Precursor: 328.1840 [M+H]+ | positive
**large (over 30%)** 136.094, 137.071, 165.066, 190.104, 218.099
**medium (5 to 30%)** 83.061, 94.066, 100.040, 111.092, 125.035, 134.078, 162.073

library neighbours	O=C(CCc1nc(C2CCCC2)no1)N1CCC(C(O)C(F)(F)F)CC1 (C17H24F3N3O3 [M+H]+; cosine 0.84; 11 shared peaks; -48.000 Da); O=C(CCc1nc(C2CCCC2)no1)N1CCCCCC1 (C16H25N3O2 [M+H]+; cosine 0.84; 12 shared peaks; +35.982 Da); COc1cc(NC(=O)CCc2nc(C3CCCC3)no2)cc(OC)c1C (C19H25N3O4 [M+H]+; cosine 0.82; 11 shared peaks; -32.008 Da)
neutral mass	327.1758
formula	C16H23F2N3O2
smiles	O=C(CCc1nc(C2CCCC2)no1)N1CCCCC1C(F)F
instrument	Bruker timsTOF Pro 2
collision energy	40 eV
ccs	176.9
